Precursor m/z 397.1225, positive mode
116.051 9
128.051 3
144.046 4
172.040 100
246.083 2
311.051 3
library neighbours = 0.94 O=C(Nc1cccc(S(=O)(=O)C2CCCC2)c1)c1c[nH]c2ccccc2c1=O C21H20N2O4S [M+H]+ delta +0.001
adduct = [M+H]+
candidate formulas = C21H20N2O4S (+2.1 ppm), C17H13F5N6 (+7.7 ppm), C13H27ClF2N2O3S2 (+8.2 ppm), C13H27ClFO8P (+9.1 ppm); 184 CHNOPSFCl formulas within 10 ppm
formula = C21H20N2O4S
fragments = 172.040 C10H6NO2+, 144.046 C9H6NO+, 116.051 C8H6N+
name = N-[3-(cyclopentanesulfonyl)phenyl]-2-oxo-1,2-dihydroquinoline-3-carboxamide
smiles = O=S(=O)(c1cccc(NC(=O)c2cc3ccccc3[nH]c2=O)c1)C1CCCC1
instrument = Bruker timsTOF Pro 2
collision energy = 40 eV
ccs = 193.4
